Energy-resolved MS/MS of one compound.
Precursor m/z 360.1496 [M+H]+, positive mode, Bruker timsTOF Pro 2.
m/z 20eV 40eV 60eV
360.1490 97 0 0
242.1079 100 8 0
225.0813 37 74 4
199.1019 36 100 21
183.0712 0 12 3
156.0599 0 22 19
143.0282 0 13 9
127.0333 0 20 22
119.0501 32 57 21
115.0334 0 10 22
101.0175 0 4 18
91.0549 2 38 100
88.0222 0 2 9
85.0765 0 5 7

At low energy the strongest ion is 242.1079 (C9H16N5OS+), but at high energy 91.0549 (C7H7+) outgrows it.
{"fragments": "242.1079 C9H16N5OS+; 225.0813 C9H13N4OS+; 199.1019 C8H15N4S+; 183.0712 C7H11N4S+; 156.0599 C6H10N3S+; 127.0333 C5H7N2S+; 119.0501 C8H7O+; 115.0334 C4H7N2S+", "formula": "C17H21N5O2S", "smiles": "c12ccccc1OCC2NC(=O)N1CCN(c2nc(CC)ns2)CC1"}
